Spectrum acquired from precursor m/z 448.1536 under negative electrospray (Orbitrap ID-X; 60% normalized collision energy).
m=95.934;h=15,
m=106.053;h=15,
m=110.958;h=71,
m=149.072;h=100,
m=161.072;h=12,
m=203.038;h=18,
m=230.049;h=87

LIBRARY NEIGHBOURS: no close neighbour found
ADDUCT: [M-H]-
CANDIDATE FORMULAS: C21H30ClF2NO3S (+1.3 ppm), C24H24ClN5O2 (-2.2 ppm), C17H29ClF4N3O2P (-3.0 ppm), C24H29ClFNO2S (+3.8 ppm); 101 CHNOPSFCl formulas within 5 ppm
FORMULA: C24H24ClN5O2
SMILES: CC(=O)Nc1ccc(NC(=O)C2CCCN(c3ccc(-c4ccc(Cl)cc4)nn3)C2)cc1
